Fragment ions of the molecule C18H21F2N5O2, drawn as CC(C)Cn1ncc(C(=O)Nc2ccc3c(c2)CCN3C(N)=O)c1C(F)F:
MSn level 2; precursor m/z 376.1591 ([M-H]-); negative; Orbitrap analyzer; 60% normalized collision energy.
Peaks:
41.9981;709 | 50.0031;999 | 65.0140;386 | 82.0092;353 | 117.0264;475 | 133.0765;422 | 143.0608;550 | 181.0638;610
